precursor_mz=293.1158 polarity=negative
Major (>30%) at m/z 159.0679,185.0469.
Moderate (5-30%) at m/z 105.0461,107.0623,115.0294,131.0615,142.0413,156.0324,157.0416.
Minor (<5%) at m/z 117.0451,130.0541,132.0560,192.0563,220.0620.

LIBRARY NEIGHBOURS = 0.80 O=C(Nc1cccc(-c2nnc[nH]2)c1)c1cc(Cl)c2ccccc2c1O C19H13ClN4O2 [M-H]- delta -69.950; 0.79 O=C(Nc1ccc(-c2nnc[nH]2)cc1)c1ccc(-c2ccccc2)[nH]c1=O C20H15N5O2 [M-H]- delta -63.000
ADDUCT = [M-H]-
FORMULA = C15H14N6O
NAME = N-[3-(4H-1,2,4-triazol-3-yl)phenyl]-1H,4H,5H,6H-cyclopenta[c]pyrazole-3-carboxamide
SMILES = O=C(Nc1cccc(-c2nnc[nH]2)c1)c1n[nH]c2c1CCC2
INSTRUMENT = Bruker timsTOF Pro 2
COLLISION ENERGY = 60 eV
CCS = 172.8
